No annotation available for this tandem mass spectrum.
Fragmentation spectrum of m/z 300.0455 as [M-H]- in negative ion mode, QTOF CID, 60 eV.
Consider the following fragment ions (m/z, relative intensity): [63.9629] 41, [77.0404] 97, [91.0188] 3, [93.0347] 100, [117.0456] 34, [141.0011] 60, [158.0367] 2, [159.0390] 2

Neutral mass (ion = [M-H]-): 300.0455 + 1.0073 = 301.0528 Da.
Filtering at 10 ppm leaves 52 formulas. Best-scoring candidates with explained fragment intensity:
C11H12FN3O4S -1.6 ppm, 100%
C14H11N3O3S +2.2 ppm, 99%
C12H16NO4PS -3.3 ppm, 100%
Tie-break: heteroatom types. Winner C14H11N3O3S (+2.2 ppm, RDBE 11); runner-up C11H12FN3O4S needs more element kinds.
Candidate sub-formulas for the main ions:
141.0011 C6H5O2S-, loss of C8H5N3O
117.0456 C7H5N2-, loss of C7H5NO3S
77.0404 C6H5-, loss of C8H5N3O3S
63.9629 O2S-, loss of C14H10N3O
Portions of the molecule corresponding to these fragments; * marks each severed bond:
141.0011 *S(=O)(=O)c1ccccc1
77.0404 *c1ccccc1
Everything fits O=S(=O)(Nc1cc(-c2cccnc2)on1)c1ccccc1, a C14H11N3O3S molecule.
